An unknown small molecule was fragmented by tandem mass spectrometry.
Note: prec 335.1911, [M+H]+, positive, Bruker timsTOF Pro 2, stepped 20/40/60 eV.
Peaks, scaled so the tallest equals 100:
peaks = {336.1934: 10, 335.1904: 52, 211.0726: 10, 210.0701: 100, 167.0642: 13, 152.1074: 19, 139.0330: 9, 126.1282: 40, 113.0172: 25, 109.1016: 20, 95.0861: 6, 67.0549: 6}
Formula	C17H26N4OS
Smiles	O=C(NC1CCN(c2nccs2)CC1)N1CC2CCCCC2C1
Name	(3aR,7aS)-N-[1-(1,3-thiazol-2-yl)piperidin-4-yl]-octahydro-1H-isoindole-2-carboxamide
